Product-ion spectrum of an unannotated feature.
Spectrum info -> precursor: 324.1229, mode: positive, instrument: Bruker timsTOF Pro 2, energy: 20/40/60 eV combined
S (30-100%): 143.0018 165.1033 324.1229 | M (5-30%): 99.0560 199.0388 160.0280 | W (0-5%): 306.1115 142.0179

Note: [M+H]+ assumed; M = 324.1229 - 1.0073 = 323.1156 Da.
Accurate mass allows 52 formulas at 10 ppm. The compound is C14H18ClN5O2 (+2.2 ppm, 8 rings plus double bonds).
So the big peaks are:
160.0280 C5H7ClN3O+, loss of C9H12N2O
143.0018 C5H4ClN2O+, loss of C9H15N3O
99.0560 C4H7N2O+, loss of C10H12ClN3O
Annotation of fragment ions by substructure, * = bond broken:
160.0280 *NC(=O)c1nn(C)cc1Cl
143.0018 *C(=O)c1nn(C)cc1Cl
99.0560 *Cc1nnc(C)o1
Formula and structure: C14H18ClN5O2; Cc1nnc(CC2CCC(NC(=O)c3nn(C)cc3Cl)C2)o1
